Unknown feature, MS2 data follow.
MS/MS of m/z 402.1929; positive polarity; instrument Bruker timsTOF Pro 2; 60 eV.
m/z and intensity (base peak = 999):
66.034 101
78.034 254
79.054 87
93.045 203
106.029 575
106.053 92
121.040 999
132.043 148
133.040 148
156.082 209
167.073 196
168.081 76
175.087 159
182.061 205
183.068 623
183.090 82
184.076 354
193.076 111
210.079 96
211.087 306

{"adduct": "[M+H]+", "formula": "C23H23N5O2", "smiles": "O=C(NCc1cccc(NC(=O)c2ccncc2)c1)c1ccc(NCC2CC2)nc1"}
